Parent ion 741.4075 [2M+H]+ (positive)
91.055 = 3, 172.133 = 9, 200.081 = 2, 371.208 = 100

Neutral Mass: 370.2005
Formula: C20H26N4O3
Fragments: 371.208 C20H27N4O3+; 172.133 C9H18NO2+; 91.055 C7H7+
Groups: urea, benzene ring, morpholine, pyrazole
Smiles: CC1CN(C(=O)Nc2cnn(Cc3ccccc3)c2)CC2(CCOCC2)O1
Instrument: Bruker timsTOF Pro 2
Collision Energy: 40 eV
Ccs: 281.5
